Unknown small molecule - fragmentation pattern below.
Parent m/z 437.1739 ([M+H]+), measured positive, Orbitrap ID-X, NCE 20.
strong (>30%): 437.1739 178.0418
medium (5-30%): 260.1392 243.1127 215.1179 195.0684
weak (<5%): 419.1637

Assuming [M+H]+, what neutral mass results? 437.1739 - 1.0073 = 436.1666 Da.
Formula: C24H25ClN4O2, 0.0 ppm, RDBE 14 (one of 107 candidates at 5 ppm).
Assign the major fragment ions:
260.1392 C14H18N3O2+, loss of C10H8ClN
243.1127 C14H15N2O2+, loss of C10H11ClN2
215.1179 C13H15N2O+, loss of C11H11ClN2O
195.0684 C10H12ClN2+, loss of C14H14N2O2
178.0418 C10H9ClN+, loss of C14H17N3O2
The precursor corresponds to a C24H25ClN4O2 species with structure CC(C)Cn1nc(CC(=O)NCCc2c[nH]c3ccc(Cl)cc23)c2ccccc2c1=O.
